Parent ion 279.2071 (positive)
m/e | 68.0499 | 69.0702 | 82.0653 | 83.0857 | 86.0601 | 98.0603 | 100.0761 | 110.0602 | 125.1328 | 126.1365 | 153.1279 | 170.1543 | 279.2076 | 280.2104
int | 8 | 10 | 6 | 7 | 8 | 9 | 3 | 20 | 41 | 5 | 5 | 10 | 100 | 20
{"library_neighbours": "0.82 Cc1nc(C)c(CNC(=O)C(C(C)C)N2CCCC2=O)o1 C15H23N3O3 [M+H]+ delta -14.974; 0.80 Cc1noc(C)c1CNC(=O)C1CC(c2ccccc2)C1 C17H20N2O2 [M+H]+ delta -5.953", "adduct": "[M+H]+", "neutral_mass": "278.1994", "candidate_formulas": "C9H26N8S (-1.0 ppm), C16H26N2O2 (+1.4 ppm), C15H31ClO2 (-5.2 ppm), C9H23FN8O (+7.0 ppm); 7 CHNOPSFCl formulas within 10 ppm", "formula": "C16H26N2O2", "fragments": "170.1543 C10H20NO+; 125.1328 C9H17+; 110.0602 C6H8NO+; 98.0603 C5H8NO+; 86.0601 C4H8NO+; 83.0857 C6H11+; 69.0702 C5H9+; 68.0499 C4H6N+", "groups": "amide", "smiles": "CC1(C)C(C)CCC1(C)C(=O)NCc1c(C)noc1C", "name": "(1R,3S)-N-[(3,5-dimethyl-1,2-oxazol-4-yl)methyl]-1,2,2,3-tetramethylcyclopentane-1-carboxamide", "instrument": "Bruker timsTOF Pro 2", "collision_energy": "stepped 20/40/60 eV", "ccs": "169.9"}
